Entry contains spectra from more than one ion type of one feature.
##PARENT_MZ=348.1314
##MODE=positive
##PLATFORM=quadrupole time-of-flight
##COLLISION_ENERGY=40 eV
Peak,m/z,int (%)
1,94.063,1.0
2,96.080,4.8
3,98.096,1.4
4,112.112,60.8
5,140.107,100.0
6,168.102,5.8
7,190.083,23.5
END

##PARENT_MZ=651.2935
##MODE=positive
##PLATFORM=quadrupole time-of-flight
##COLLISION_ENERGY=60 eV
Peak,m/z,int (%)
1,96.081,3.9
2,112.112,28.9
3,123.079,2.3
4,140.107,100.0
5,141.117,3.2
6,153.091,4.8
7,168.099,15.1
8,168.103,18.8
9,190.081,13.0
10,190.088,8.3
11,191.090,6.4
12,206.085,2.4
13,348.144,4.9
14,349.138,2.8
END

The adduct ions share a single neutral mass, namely 325.1422 from 348.1314 as [M+Na]+, 325.1431 from 651.2935 as [2M+H]+.
Top-ranked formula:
C18H19N3O3
Determine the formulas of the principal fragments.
from the [M+Na]+ precursor, 140.107 C8H14NO+, 112.112 C7H14N+, 96.080 C6H10N+
Assigned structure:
O=C1CCCCCCN1Cc1nc(-c2cc3ccccc3o2)no1
Name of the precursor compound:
1-{[3-(1-benzofuran-2-yl)-1,2,4-oxadiazol-5-yl]methyl}azocan-2-one
